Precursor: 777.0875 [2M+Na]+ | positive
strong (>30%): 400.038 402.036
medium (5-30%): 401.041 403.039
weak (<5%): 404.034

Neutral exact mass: 377.0489. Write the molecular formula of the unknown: C18H16ClNO4S. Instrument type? Bruker timsTOF Pro 2. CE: 20 eV. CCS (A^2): 257.0.
